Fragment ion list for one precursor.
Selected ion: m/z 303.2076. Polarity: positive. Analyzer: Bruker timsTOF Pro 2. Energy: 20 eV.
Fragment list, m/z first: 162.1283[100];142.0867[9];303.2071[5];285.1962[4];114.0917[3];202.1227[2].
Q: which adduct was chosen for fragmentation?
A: [M+H]+
Q: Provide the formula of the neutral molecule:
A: C18H26N2O2
Q: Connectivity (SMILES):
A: CC(C)(C)C(=O)NCC(=O)N1CCC(Cc2ccccc2)C1
Q: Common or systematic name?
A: N-[2-(3-benzylpyrrolidin-1-yl)-2-oxoethyl]-2,2-dimethylpropanamide
